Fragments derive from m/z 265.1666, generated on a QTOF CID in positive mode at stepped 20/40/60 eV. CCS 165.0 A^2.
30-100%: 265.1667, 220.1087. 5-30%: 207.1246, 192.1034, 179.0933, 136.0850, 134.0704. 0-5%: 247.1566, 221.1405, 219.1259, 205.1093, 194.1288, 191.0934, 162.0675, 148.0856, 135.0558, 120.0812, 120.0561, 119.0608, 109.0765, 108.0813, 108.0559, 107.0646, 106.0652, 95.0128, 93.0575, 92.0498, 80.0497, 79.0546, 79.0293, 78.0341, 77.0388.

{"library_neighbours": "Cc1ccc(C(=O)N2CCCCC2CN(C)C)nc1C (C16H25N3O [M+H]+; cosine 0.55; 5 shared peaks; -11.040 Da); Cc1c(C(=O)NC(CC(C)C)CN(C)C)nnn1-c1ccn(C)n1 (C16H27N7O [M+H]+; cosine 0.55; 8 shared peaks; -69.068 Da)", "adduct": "[M+H]+", "neutral_mass": "264.1586", "formula": "C13H20N4O2", "precursor_ion": "C13H21N4O2+", "fragments": "220.1087 C11H14N3O2+; 207.1246 C10H15N4O+; 179.0933 C8H11N4O+", "groups": "amide", "smiles": "CCNC(=O)c1ccc(N2CCCOC(C)C2)nn1", "name": "N-ethyl-6-(2-methyl-1,4-oxazepan-4-yl)pyridazine-3-carboxamide"}
